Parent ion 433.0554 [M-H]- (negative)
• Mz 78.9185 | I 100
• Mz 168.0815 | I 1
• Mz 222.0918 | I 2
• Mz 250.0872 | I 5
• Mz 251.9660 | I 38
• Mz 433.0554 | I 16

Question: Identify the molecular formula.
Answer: C23H19BrN2O2
Question: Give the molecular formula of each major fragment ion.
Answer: 251.9660 C10H7BrNO2-; 250.0872 C16H12NO2-; 78.9185 Br-
Question: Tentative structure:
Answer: O=C(Nc1ccccc1Br)C1CC(=O)N(c2ccc3c4c(cccc24)CC3)C1
Question: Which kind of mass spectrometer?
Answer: Orbitrap ID-X, MSn scans merged into one pseudo-MS2
Question: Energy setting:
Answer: NCE 20/30/40/60 merged
